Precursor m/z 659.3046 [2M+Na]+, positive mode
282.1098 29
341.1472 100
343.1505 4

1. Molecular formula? C17H22N2O4
2. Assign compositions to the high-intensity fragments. 341.1472 C17H22N2NaO4+, 282.1098 C15H17NNaO3+
3. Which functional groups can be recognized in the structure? amide; alcohol; benzene ring; piperidine
4. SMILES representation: NC(=O)CC1(O)CCCN(C(=O)c2ccccc2OC2CC2)C1
5. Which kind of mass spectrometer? Bruker timsTOF Pro 2
6. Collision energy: 60 eV
7. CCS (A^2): 242.3
